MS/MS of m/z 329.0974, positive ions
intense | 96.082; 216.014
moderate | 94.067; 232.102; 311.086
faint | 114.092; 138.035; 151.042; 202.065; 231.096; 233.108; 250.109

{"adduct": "[M+H]+", "neutral_mass": "328.0893", "formula": "C14H17FN2O4S", "precursor_ion": "C14H18FN2O4S+", "fragments": "311.086 C14H16FN2O3S+; 216.014 C8H7FNO3S+; 96.082 C6H10N+", "neutral_losses": "H2O (water) to 311.086", "smiles": "CS(=O)(=O)Nc1ccc(F)cc1C(=O)N1CC(O)C2(CC2)C1", "instrument": "Bruker timsTOF Pro 2", "collision_energy": "20 eV", "ccs": "170.9"}
